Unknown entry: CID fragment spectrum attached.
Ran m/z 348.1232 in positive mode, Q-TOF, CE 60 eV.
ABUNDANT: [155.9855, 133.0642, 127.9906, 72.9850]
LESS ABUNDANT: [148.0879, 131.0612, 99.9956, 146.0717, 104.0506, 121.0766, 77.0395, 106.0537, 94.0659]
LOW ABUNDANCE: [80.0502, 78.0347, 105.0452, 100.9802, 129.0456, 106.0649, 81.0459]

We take [M+H]+, so the intact neutral weighs 348.1232 - 1.0073 = 347.1159 Da.
Candidates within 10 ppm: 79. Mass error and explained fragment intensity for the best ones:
C14H17N7O2S -1.5 ppm, 100%
C13H21N3O6S +2.4 ppm, 100%
C16H18ClN5O2 +2.9 ppm, 100%
C15H18N5O3P +3.4 ppm, 100%
NOTE: C16H18ClN5O2 and C14H17N7O2S tie on coverage -> reporting C16H18ClN5O2 (+2.9 ppm, RDBE 10)
Fragment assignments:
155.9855 C6H3ClNO2+, loss of C10H16N4
146.0717 C8H8N3+, loss of C8H11ClN2O2
131.0612 C8H7N2+, loss of C8H12ClN3O2
127.9906 C5H3ClNO+, loss of C11H16N4O
99.9956 C4H3ClN+, loss of C12H16N4O2
Fragment-to-structure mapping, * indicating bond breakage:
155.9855 *Oc1ncc(C(*)=O)cc1Cl
146.0717 *c1ccc(C2CCCN2*)nn1
127.9906 *Oc1ncc(*)cc1Cl
Correct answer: n1nc(C2CCCN2C(=O)c2cnc(OCC)c(Cl)c2)ccc1N with formula C16H18ClN5O2
